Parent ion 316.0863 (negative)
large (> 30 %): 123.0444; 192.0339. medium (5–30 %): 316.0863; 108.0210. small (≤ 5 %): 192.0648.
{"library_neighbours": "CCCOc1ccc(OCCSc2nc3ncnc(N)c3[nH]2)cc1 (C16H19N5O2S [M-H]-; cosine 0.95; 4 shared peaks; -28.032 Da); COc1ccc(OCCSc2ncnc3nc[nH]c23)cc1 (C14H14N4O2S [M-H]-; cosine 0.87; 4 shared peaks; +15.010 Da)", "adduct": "[M-H]-", "candidate_formulas": "C11H13F2N5O4 (+0.1 ppm), C9H16ClN9S (-0.7 ppm), C9H15F4N5OS (+0.7 ppm), C13H19NO6S (+0.8 ppm), C14H15N5O2S (-3.4 ppm); 25 CHNOPSFCl formulas within 5 ppm", "formula": "C14H15N5O2S", "class": "Imidazopyrimidines", "groups": "methoxy; thioether; benzene ring; imidazole; pyrimidine", "smiles": "c1ccc(OCCSc2nc3ncnc(N)c3[nH]2)c(OC)c1", "name": "8-{[2-(2-methoxyphenoxy)ethyl]thio}-9H-purin-6-amine", "instrument": "Orbitrap ID-X", "collision_energy": "NCE 15"}
